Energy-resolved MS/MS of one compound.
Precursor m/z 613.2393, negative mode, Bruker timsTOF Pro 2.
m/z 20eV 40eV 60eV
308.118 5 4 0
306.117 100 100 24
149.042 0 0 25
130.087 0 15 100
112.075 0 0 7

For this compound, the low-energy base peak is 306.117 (C16H20NO3S-) and the high-energy base peak is 130.087 (C6H12NO2-).
How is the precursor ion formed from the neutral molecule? [2M-H]-
What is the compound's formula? C16H21NO3S
Structure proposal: CCC(CCC(=O)O)NC(=O)C1CCSc2ccccc21
